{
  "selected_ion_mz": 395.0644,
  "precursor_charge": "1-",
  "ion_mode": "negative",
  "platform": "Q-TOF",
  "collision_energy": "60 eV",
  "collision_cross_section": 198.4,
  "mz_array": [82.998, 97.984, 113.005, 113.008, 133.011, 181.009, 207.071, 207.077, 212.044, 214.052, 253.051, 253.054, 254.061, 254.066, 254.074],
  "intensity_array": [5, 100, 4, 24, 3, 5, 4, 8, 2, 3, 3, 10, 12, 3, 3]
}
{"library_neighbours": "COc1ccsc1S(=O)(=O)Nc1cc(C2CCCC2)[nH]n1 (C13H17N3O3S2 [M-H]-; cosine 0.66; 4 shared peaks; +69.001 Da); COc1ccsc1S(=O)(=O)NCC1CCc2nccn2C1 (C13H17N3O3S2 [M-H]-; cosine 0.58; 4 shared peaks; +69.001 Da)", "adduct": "[M-H]-", "formula": "C19H16N4O2S2", "fragments": "253.054 C13H9N4S-; 113.008 C5H5OS-", "smiles": "c1cccc(-c2nc(NC(=O)c3sccc3OC)sc2-c2nccn2C)c1"}
